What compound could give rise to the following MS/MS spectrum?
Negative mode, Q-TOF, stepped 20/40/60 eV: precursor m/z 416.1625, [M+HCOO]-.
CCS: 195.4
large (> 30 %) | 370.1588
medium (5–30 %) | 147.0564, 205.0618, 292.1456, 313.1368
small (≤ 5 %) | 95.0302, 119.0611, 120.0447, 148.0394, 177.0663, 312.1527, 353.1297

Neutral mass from [M+HCOO]-: 416.1625 - 44.9982 = 371.1643 Da.
formula_candidates=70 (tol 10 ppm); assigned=C20H22FN3O3; error=-0.6 ppm; rdbe=11
Product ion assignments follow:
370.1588 C20H21FN3O3-, loss of formic acid from the adduct (CH2O2)
313.1368 C18H18FN2O2-, loss of C3H5NO3
312.1527 C18H19FN3O-, loss of C3H4O4
292.1456 C18H18N3O-, loss of C3H5FO4
205.0618 C10H9N2O3-, loss of C11H14FNO2
148.0394 C8H6NO2-, loss of C13H17FN2O3
147.0564 C8H7N2O-, loss of C13H16FNO4
119.0611 C7H7N2-, loss of C14H16FNO5
95.0302 C6H4F-, loss of C15H19N3O5
Fragment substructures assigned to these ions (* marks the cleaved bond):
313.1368 *Oc1cccc(CNC(=O)N2CCCC2c2cccc(F)c2)c1
205.0618 *C(=O)NCc1cccc(OCC(N)=O)c1
148.0394 *c1cccc(OCC(N)=O)c1
95.0302 *c1cccc(F)c1
This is N-{[3-(carbamoylmethoxy)phenyl]methyl}-2-(3-fluorophenyl)pyrrolidine-1-carboxamide (C20H22FN3O3): NC(=O)COc1cccc(CNC(=O)N2CCCC2c2cccc(F)c2)c1
